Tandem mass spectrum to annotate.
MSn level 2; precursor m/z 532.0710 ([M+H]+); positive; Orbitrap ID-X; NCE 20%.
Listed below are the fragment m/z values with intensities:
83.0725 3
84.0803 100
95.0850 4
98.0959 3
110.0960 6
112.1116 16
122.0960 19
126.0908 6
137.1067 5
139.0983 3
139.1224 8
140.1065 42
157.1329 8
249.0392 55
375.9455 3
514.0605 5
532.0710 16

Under [M+H]+, neutral M equals 532.0710 - 1.0073 = 531.0637 Da.
Elemental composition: C21H21F3IN3O2, +1.3 ppm, RDBE 11.
Which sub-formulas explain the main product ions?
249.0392 C13H6F3NO+, loss of C8H16IN2O
157.1329 C8H17N2O+, loss of C13H5F3INO
140.1065 C8H14NO+, loss of C13H8F3IN2O
139.1224 C8H15N2+, loss of C13H7F3INO2
122.0960 C8H12N+, loss of C13H10F3IN2O2
112.1116 C7H14N+, loss of C14H8F3IN2O2
84.0803 C5H10N+, loss of C16H12F3IN2O2; tetrahydropyridinium (piperidine type)
Matched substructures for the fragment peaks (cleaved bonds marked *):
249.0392 *C(=O)c1ccc(F)c(F)c1Nc1ccc(*)cc1F
157.1329 *N1CC(O)(C2CCCCN2)C1
140.1065 *CC(O)(C*)C1CCCCN1
139.1224 *N1CC(*)(C2CCCCN2)C1
The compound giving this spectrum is Cobimetinib, C21H21F3IN3O2, SMILES O=C(c1ccc(F)c(F)c1Nc1ccc(I)cc1F)N1CC(O)(C2CCCCN2)C1.
Structural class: Benzoic acids and derivatives
